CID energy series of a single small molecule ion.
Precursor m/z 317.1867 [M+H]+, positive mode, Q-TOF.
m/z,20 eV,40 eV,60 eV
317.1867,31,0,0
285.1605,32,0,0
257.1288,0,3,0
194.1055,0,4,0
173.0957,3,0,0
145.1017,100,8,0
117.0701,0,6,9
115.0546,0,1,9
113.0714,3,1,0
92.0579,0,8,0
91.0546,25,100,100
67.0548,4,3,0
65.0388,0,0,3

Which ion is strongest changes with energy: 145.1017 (C11H13+) at the low end, 91.0546 (C7H7+) at the high end.
{"fragments": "285.1605 C17H21N2O2+, 145.1017 C11H13+, 91.0546 C7H7+", "formula": "C18H24N2O3", "name": "methyl 3-(1-benzylcyclobutaneamido)pyrrolidine-1-carboxylate", "smiles": "COC(=O)N1CCC(NC(=O)C2(Cc3ccccc3)CCC2)C1"}
